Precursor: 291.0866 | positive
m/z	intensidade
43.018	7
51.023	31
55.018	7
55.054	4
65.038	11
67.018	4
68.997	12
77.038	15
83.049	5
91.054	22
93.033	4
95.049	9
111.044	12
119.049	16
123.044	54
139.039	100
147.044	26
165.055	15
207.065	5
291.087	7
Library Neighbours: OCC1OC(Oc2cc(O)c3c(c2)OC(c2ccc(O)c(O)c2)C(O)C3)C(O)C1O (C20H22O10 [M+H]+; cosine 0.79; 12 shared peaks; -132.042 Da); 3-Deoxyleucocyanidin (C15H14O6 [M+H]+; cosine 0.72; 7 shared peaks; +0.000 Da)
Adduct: [M+H]+
Formula: C15H14O6
Fragments: 147.044 C9H7O2+; 139.039 C7H7O3+; 123.044 C7H7O2+
Diagnostic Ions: 91.054 = benzyl/tropylium; 77.038 = phenyl
Rdbe: 9
Np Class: Shikimates and Phenylpropanoids; Flavonoids; Flavan-3-ols
Smiles: Oc1cc(O)c2c(c1)OC(c1ccc(O)c(O)c1)C(O)C2
Name: (+)-catechin
Reported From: Camellia sinensis, Vitis vinifera, Malus pumila, Malus domestica and 506 more
Instrument: Orbitrap ID-X, MSn scans merged into one pseudo-MS2
Collision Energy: NCE 15/20/40/60 merged
